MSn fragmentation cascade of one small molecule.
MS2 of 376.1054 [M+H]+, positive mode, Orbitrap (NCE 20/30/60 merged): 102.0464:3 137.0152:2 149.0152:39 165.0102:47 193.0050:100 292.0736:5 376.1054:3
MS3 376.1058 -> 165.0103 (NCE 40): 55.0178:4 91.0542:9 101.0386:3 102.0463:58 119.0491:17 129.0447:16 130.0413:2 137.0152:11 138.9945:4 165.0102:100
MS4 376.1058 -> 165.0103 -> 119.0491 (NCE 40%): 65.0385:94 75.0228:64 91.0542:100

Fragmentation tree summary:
C18H19ClN3O4+ -(C9H13N3O3)-> C9H6ClO+
Neutral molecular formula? C18H18ClN3O4. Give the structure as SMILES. COC1CC(c2nnc(C)o2)N(C(=O)C2=Cc3cc(Cl)ccc3OC2)C1.
